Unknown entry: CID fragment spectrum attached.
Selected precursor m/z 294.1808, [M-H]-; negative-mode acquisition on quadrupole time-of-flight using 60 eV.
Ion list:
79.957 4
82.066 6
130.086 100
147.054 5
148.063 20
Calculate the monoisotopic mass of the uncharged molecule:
295.1896
Precursor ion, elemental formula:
C15H24N3O3-
MS2 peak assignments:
148.063 C8H8N2O-; 147.054 C8H7N2O-; 130.086 C6H12NO2-; 82.066 C5H8N-
Any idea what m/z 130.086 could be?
C6H12NO2-
Precursor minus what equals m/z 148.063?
C7H16NO2
Based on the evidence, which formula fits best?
C15H25N3O3
Unsaturation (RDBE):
5
Functional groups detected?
carboxylic acid; amide; pyrazole
Candidate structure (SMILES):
Cc1nn(C)c(C)c1CCC(=O)NC(CC(C)C)C(=O)O
Which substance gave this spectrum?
4-methyl-2-[3-(1,3,5-trimethyl-1H-pyrazol-4-yl)propanamido]pentanoic acid
